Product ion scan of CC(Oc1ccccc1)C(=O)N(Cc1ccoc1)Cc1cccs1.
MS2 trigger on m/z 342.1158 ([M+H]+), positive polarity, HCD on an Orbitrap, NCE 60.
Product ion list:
s (30-100%): [97.0103 [C5H5S+]]
m (5-30%): [81.0332 [C5H5O+] 121.0645 [C8H9O+]]
w (0-5%): [93.0695 [C7H9+] 53.0383 [C4H5+] 95.0488 [C6H7O+] 115.0539]
